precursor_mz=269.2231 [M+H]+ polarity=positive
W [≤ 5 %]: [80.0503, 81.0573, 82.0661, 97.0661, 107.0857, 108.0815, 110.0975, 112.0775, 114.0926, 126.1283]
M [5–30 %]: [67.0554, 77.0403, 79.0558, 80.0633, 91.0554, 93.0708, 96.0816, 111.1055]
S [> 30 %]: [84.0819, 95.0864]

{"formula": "C15H28N2O2", "smiles": "COC1(C)CC(N(C)C(=O)C2CCCNC2)C1(C)C", "instrument": "Bruker timsTOF Pro 2", "collision_energy": "60 eV", "ccs": "168.8"}
